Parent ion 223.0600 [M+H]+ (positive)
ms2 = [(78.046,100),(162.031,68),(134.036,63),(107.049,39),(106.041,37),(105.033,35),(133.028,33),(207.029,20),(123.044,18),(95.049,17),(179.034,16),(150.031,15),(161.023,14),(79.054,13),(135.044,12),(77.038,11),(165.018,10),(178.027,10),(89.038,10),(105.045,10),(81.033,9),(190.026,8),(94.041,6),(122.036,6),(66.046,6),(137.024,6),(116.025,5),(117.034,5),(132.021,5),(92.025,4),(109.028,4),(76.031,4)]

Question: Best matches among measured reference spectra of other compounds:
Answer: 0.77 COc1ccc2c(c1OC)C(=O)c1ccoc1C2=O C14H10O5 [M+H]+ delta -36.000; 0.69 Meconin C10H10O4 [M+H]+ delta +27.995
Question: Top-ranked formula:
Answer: C11H10O5
Question: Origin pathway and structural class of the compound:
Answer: Shikimates and Phenylpropanoids; Coumarins; Simple coumarins
Question: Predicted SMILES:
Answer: COc1cc2ccc(=O)oc2c(O)c1OC
Question: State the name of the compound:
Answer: Fraxidin
Question: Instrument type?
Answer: Orbitrap ID-X
Question: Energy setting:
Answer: NCE 60%
